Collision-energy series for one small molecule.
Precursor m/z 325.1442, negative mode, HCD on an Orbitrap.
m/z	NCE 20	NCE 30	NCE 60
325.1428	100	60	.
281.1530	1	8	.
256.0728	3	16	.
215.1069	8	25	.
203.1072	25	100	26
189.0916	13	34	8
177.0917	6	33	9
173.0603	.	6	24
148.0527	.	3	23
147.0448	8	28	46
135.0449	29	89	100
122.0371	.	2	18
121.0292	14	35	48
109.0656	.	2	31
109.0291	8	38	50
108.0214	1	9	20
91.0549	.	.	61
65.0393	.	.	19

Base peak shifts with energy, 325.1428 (C20H21O4-) first, then 135.0449 (C8H7O2-) at the top of the ramp.
What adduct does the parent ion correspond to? [M-H]-
Annotate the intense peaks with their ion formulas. 256.0728 C15H12O4-, 215.1069 C14H15O2-, 203.1072 C13H15O2-, 189.0916 C12H13O2-, 177.0917 C11H13O2-, 173.0603 C11H9O2-, 148.0527 C9H8O2-, 147.0448 C9H7O2-
Molecular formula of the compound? C20H22O4
Identified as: Preglabridin
Predicted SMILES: CC(C)=CCc1c(O)ccc2c1OCC(c1ccc(O)cc1O)C2
